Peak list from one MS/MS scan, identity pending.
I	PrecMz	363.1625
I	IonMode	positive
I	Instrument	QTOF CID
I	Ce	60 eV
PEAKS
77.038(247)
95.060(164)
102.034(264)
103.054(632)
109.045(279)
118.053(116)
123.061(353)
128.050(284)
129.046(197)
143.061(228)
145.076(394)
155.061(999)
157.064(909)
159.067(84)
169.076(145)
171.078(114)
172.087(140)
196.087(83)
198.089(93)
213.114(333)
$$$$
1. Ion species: [M+H]+
2. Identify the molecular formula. C21H19FN4O
3. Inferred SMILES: Cc1nn(-c2ccc(C#N)cc2)c(NC(=O)CCc2cccc(F)c2)c1C
